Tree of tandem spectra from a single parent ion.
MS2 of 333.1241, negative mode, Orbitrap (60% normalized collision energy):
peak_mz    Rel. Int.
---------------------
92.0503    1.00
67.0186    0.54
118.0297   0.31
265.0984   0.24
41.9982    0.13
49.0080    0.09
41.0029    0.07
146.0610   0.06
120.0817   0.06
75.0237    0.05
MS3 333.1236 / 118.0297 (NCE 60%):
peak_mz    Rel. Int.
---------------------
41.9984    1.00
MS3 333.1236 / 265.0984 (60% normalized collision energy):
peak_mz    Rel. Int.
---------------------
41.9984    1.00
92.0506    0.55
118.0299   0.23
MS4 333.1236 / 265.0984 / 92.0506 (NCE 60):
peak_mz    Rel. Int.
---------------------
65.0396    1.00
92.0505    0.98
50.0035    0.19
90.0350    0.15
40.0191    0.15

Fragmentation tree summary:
C20H17N2O3-, minus C13H13NO2 gives C7H4NO-
C20H17N2O3-, minus C4H4O gives C16H13N2O2-, minus C10H7NO2 gives C6H6N-
Question: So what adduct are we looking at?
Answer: [M-H]-
Question: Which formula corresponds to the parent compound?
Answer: C20H18N2O3
Question: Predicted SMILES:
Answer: Cc1cc(C)cc(NC(=O)c2ccc(NC(=O)c3ccco3)cc2)c1
Question: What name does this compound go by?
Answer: N-{4-[(3,5-dimethylanilino)carbonyl]phenyl}-2-furamide
